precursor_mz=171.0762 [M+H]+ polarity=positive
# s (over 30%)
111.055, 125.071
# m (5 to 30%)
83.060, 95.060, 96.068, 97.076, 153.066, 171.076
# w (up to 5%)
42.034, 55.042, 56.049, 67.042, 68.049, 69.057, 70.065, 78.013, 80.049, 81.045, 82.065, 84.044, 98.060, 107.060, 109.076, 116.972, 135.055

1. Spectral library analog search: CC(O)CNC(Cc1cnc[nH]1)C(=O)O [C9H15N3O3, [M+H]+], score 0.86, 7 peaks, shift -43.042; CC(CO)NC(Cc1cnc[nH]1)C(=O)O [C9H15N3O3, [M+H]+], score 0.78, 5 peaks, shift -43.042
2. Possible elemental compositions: C5H12F2N2S (0.0 ppm), C7H10N2O3 (-1.3 ppm)
3. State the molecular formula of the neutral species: C7H10N2O3
4. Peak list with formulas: 153.066 C7H9N2O2+; 125.071 C6H9N2O+; 111.055 C5H7N2O+; 109.076 C6H9N2+; 97.076 C5H9N2+; 96.068 C5H8N2+; 95.060 C5H7N2+; 83.060 C4H7N2+
5. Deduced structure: Cn1cc(CC(O)C(=O)O)cn1
6. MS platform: Orbitrap ID-X
7. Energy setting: NCE 30%
